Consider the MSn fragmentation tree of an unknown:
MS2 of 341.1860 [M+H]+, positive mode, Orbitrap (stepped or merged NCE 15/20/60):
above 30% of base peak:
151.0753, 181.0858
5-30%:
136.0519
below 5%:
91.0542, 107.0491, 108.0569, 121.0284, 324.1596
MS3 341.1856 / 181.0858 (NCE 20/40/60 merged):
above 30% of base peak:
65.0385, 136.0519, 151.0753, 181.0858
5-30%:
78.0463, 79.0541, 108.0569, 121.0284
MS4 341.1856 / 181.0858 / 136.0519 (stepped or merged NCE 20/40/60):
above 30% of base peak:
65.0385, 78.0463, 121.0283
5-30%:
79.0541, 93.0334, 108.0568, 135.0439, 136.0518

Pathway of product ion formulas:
C20H25N2O3+, minus C10H12N2 gives C10H13O3+, minus C2H5O gives C8H8O2+
Formula	C20H24N2O3
Smiles	COc1cc(OC)c(OC)cc1CNCCc1c[nH]c2ccccc12
Name	2-(1H-indol-3-yl)-N-(2,4,5-trimethoxybenzyl)ethanamine
